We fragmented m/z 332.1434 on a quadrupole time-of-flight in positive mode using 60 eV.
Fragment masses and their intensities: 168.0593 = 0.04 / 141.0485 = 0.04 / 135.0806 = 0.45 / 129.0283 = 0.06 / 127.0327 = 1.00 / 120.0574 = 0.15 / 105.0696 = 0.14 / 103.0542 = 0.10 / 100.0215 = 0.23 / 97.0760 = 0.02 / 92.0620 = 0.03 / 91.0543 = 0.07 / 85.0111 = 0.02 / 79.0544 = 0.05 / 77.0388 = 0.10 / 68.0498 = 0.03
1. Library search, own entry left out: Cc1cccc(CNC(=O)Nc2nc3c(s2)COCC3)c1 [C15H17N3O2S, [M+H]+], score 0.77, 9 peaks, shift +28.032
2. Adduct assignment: [M+H]+
3. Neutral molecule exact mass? 331.1354
4. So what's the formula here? C17H21N3O2S
5. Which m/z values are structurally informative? 91.0543 = benzyl/tropylium, 77.0388 = phenyl
6. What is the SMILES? C1Cc2nc(NC(=O)Cc3ccc(C)c(OC)c3)sc2CN1C
